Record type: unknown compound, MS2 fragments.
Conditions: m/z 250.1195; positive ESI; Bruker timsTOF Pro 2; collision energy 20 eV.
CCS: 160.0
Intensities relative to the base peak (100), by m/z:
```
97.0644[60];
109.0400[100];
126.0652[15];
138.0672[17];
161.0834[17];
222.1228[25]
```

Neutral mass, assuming [M+H-H2O]+: 250.1195 + 17.0033 = 267.1228 Da.
With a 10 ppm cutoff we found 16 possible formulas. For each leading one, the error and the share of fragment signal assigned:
C10H22NO5P -2.9 ppm, 86%
C12H17N3O4 +3.3 ppm, 100%
C11H22ClNO4 -3.5 ppm, 86%
C10H14FN7O -6.0 ppm, 82%
Peak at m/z 126.0652: consistent with C5H8N3O+ from C12H17N3O4, impossible for C10H22NO5P.
Most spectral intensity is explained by C12H17N3O4; it sits at +3.3 ppm with RDBE 6.
Main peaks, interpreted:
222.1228 C11H16N3O2+, loss of carbon monoxide (CO)
138.0672 C6H8N3O+, loss of C6H8O2
126.0652 C5H8N3O+, loss of C7H8O2
109.0400 C5H5N2O+, loss of C7H11NO2
97.0644 C6H9O+, loss of C6H7N3O2
Proposed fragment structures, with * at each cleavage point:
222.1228 *C1(CNC(=O)c2cc(C)[nH]n2)CCOCC1
138.0672 *CNC(=O)c1cc(C)[nH]n1
126.0652 *NC(=O)c1cc(C)[nH]n1
109.0400 *C(=O)c1cc(C)[nH]n1
It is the C12H17N3O4 compound drawn as Cc1cc(C(=O)NCC2(C(=O)O)CCOCC2)n[nH]1.
